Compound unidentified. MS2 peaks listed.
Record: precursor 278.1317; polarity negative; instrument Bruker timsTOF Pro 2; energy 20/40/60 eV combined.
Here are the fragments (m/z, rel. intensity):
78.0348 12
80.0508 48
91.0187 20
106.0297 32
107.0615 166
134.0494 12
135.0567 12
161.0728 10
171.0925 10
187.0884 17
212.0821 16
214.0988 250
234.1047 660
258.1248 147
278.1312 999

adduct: [M-H]-
fragments: 258.1248 C14H16N3O2-; 234.1047 C12H13FN3O-; 214.0988 C12H12N3O-; 107.0615 C6H7N2-; 80.0508 C5H6N-
formula: C14H18FN3O2
smiles: C1c2c(C(=O)N3CCC=C(F)C3)n[nH]c2C(C)OC1C
name: rac-1-[(5R,7S)-5,7-dimethyl-1H,4H,5H,7H-pyrano[3,4-c]pyrazole-3-carbonyl]-5-fluoro-1,2,3,6-tetrahydropyridine
